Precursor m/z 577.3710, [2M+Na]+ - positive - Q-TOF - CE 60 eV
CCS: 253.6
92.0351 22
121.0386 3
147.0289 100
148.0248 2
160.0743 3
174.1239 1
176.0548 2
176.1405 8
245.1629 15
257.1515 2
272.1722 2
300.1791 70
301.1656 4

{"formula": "C14H23N5O", "fragments": "300.1791 C14H23N5NaO+; 176.1405 C10H19NNa+; 147.0289 C4H4N4NaO+", "smiles": "CC(C)C1N(C(=O)Nc2cn(C)nn2)CC12CCCC2"}
